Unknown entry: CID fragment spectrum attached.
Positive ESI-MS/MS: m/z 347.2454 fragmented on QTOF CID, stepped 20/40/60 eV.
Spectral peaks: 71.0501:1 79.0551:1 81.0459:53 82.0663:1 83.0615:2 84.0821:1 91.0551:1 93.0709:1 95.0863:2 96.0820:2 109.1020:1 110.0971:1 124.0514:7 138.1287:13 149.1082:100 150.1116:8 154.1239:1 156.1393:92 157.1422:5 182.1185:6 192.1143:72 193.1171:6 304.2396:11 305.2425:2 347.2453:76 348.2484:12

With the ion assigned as [M+H]+, the free molecule has mass 347.2454 - 1.0073 = 346.2381.
Got 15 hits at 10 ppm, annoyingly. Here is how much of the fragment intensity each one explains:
C16H31FN4O3 +0.3 ppm, 49%
C17H35N2O3P -1.2 ppm, 65%
C19H30N4O2 +3.6 ppm, 94%
C12H27FN10O +8.1 ppm, 76%
Fragment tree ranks C19H30N4O2 first (+3.6 ppm, RDBE 7).
Annotated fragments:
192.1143 C10H14N3O+, loss of C9H17NO
182.1185 C10H16NO2+, loss of C9H15N3
156.1393 C9H18NO+, loss of C10H13N3O
149.1082 C9H13N2+, loss of C10H18N2O2
138.1287 C9H16N+, loss of C10H15N3O2
124.0514 C5H6N3O+, loss of C14H25NO
81.0459 C4H5N2+, loss of C15H26N2O2
Substructure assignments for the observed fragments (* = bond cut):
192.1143 *C(=O)NCc1ccn(C2CCCC2)n1
182.1185 *C(=O)N1CCC(C2CCCO2)CC1
156.1393 *N1CCC(C2CCCO2)CC1
149.1082 *Cc1ccn(C2CCCC2)n1
With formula C19H30N4O2, the structure that explains the spectrum is O=C(NCc1ccn(C2CCCC2)n1)N1CCC(C2CCCO2)CC1.
